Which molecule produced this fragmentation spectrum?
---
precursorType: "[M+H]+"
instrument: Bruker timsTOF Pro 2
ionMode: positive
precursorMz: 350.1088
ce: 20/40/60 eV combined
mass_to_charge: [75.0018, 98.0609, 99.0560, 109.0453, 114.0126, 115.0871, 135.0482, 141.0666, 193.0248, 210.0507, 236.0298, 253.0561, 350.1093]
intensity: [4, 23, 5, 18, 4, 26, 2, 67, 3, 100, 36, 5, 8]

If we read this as [M+H]+, the neutral should be 350.1088 - 1.0073 = 349.1015 Da.
Mass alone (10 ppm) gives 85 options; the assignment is C15H16FN5O2S, error +1.9 ppm, RDBE 10.
Which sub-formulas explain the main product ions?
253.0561 C10H10FN4OS+, loss of C5H7NO
236.0298 C10H7FN3OS+, loss of C5H10N2O
210.0507 C9H9FN3S+, loss of C6H8N2O2
141.0666 C6H9N2O2+, loss of C9H8FN3S
115.0871 C5H11N2O+, loss of C10H6FN3OS
114.0126 C3H4N3S+, loss of C12H13FN2O2
109.0453 C7H6F+, loss of C8H11N5O2S; fluorobenzyl
99.0560 C4H7N2O+, loss of C11H10FN3OS
98.0609 C5H8NO+, loss of C10H9FN4OS
Q: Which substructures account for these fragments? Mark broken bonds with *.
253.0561 *NC(=O)Nc1nnc(Cc2cccc(F)c2)s1
236.0298 *C(=O)Nc1nnc(Cc2cccc(F)c2)s1
210.0507 *Nc1nnc(Cc2cccc(F)c2)s1
141.0666 *C(=O)NC1CC(=O)N(C)C1
It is 1-{5-[(3-fluorophenyl)methyl]-1,3,4-thiadiazol-2-yl}-3-[(3S)-1-methyl-5-oxopyrrolidin-3-yl]urea, C15H16FN5O2S; SMILES string C(c1cccc(F)c1)c1nnc(NC(=O)NC2CC(=O)N(C)C2)s1.
